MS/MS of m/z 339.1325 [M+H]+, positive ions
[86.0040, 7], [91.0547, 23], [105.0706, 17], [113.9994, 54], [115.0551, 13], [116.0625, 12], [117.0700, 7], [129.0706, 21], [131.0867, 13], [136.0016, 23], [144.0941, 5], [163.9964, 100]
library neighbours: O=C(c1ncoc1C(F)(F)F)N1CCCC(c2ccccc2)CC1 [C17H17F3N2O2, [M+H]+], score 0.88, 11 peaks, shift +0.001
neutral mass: 338.1242
formula: C17H17F3N2O2
precursor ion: C17H18F3N2O2+
fragments: 163.9964 C5HF3NO2+, 136.0016 C4HF3NO+, 117.0700 C9H9+, 116.0625 C9H8+, 91.0547 C7H7+
diagnostic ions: 91.0547 = benzyl/tropylium
name: 4-(2-methylphenyl)-1-[5-(trifluoromethyl)-1,3-oxazole-4-carbonyl]piperidine
smiles: o1cnc(C(=O)N2CCC(c3ccccc3C)CC2)c1C(F)(F)F
instrument: Bruker timsTOF Pro 2
collision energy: 60 eV
ccs: 175.4
